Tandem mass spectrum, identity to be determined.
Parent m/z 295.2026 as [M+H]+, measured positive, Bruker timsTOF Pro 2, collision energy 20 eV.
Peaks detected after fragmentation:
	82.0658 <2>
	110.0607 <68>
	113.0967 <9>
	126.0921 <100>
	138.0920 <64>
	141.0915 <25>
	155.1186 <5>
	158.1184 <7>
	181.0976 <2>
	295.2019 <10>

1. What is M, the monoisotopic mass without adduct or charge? 294.1943
2. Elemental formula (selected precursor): C16H27N2O3+
3. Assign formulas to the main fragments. 141.0915 C8H13O2+; 138.0920 C8H12NO+; 126.0921 C7H12NO+; 113.0967 C7H13O+; 110.0607 C6H8NO+
4. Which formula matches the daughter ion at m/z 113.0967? C7H13O+
5. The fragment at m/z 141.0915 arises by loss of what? C8H14N2O
6. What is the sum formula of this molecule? C16H26N2O3
7. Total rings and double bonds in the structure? 5
8. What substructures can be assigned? amide
9. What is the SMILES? N(Cc1c(CC)noc1CC)C(=O)C1CCCOC1CC
